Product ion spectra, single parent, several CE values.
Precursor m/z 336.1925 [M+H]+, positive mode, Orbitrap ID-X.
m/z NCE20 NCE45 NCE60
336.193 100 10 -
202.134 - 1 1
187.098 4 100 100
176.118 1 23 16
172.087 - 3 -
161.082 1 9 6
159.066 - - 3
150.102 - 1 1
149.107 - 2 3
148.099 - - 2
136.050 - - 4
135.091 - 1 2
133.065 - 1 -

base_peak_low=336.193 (C18H22N7+); base_peak_high=187.098 (C10H11N4+)
- Annotate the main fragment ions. 187.098 C10H11N4+; 176.118 C10H14N3+
- From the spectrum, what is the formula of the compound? C18H21N7
- Best-matching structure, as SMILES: Cc1nc(C2CC2)cc(N2CCN(c3nccn4nccc34)CC2)n1
